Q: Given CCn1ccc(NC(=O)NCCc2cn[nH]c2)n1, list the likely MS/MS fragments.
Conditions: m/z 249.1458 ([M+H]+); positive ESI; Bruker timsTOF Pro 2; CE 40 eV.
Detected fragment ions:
+++, > 30 %: 95.061 [C5H7N2+],110.036 [C4H4N3O+],138.067 [C6H8N3O+]
++, 5–30 %: 82.041 [C3H4N3+],84.056 [C3H6N3+],112.088 [C5H10N3+]
+, ≤ 5 %: 68.050
Ion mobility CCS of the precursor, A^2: 156.9
